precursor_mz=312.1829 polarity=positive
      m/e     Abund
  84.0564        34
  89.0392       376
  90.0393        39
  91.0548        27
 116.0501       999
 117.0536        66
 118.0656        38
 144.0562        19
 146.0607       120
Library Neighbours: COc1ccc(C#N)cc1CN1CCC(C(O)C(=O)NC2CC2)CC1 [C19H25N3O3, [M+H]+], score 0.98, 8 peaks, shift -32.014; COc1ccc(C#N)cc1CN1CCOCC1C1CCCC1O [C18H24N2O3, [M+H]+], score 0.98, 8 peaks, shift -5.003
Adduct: [M+H]+
Neutral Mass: 311.1746
Formula: C17H21N5O
Precursor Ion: C17H22N5O+
Diagnostic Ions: 91.0548 = benzyl/tropylium
Smiles: COc1ccc(C#N)cc1CN1CCCCC1c1n[nH]c(C)n1
Name: 4-methoxy-3-{[2-(5-methyl-1H-1,2,4-triazol-3-yl)piperidin-1-yl]methyl}benzonitrile
Instrument: Bruker timsTOF Pro 2
Collision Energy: 60 eV
Ccs: 172.8
